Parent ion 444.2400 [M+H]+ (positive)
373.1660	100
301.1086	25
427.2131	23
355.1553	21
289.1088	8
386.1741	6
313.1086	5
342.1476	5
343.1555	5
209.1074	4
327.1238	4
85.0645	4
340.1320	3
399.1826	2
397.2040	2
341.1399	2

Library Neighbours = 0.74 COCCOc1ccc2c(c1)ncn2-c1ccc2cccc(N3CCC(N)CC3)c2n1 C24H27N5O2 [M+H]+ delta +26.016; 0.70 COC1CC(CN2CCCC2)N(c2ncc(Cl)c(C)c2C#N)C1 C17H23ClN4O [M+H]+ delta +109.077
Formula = C26H29N5O2
Fragments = 427.2131 C26H27N4O2+; 373.1660 C22H21N4O2+; 355.1553 C22H19N4O+; 301.1086 C18H13N4O+; 289.1088 C17H13N4O+
Neutral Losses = H3N (ammonia) to 427.2131
Smiles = c12cccc(N3CCC(N)CC3)c1nc(-n1cnc3cc(OCC4(C)COC4)ccc31)cc2
Name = Crenolanib
Instrument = Orbitrap ID-X
Collision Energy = NCE 45
